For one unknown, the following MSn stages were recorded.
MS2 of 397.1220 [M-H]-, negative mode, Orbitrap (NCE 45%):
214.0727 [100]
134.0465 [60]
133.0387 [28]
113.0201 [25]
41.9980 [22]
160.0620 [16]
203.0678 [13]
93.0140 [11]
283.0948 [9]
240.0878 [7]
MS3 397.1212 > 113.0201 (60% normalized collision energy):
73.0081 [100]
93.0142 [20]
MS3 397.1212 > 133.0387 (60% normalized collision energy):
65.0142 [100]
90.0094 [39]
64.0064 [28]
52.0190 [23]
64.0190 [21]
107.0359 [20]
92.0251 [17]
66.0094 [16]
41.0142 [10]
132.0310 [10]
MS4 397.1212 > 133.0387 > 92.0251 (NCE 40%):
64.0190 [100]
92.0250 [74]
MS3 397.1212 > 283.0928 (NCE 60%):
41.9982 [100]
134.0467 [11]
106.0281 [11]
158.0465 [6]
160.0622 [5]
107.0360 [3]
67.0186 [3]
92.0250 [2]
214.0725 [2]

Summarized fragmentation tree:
C19H15F2N6O2- -(C13H12N6O2)-> C6H3F2-
C19H15F2N6O2- -(C14H12F2NO2)-> C5H3N5- -(CHN2)-> C4H2N3-
FORMULA	C19H16F2N6O2
SMILES	O=C(NCCn1ncc2c(NCc3ccco3)ncnc21)c1ccc(F)cc1F
